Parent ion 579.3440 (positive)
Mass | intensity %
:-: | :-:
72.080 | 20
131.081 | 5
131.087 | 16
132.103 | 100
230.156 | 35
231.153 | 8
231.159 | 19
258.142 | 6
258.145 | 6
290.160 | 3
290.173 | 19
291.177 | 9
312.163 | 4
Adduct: [2M+H]+
Formula: C17H23NO3
Precursor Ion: C34H47N2O6+
Fragments: 230.156 C15H20NO+, 132.103 C6H14NO2+, 72.080 C4H10N+
Diagnostic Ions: 72.080 = valine immonium
Smiles: COC(=O)C(NC(=O)Cc1ccc2c(c1)CCC2)C(C)C
Name: methyl 2-[2-(2,3-dihydro-1H-inden-5-yl)acetamido]-3-methylbutanoate
Instrument: Bruker timsTOF Pro 2
Collision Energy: 40 eV
Ccs: 252.8
